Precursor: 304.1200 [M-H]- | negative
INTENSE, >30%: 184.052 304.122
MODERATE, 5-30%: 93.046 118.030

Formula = C17H15N5O
Precursor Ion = C17H14N5O-
Smiles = c1ccc(NCCNc2ncnc3c2oc2ccccc23)nc1
Instrument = Bruker timsTOF Pro 2
Collision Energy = 20/40/60 eV combined
Ccs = 176.7
